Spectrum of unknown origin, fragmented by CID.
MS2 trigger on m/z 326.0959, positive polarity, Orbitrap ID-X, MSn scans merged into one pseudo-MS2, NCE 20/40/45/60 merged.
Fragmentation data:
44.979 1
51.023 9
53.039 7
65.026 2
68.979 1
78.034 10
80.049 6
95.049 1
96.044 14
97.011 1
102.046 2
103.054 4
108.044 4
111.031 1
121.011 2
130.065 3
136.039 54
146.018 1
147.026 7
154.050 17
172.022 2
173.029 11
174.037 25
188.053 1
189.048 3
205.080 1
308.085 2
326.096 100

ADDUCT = [M+H]+
NEUTRAL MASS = 325.0885
FORMULA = C17H15N3O2S
SMILES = COc1ncccc1C(=O)NCc1cncc(-c2ccsc2)c1
